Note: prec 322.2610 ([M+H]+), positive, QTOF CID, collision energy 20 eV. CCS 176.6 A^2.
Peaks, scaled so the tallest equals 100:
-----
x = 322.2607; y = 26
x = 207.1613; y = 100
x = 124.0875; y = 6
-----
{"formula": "C17H31N5O", "precursor_ion": "C17H32N5O+", "name": "4-({1-[(2-ethyl-5-methyl-2H-1,2,3-triazol-4-yl)methyl]pyrrolidin-2-yl}methyl)-2,6-dimethylmorpholine", "smiles": "CCn1nc(C)c(CN2CCCC2CN2CC(C)OC(C)C2)n1"}
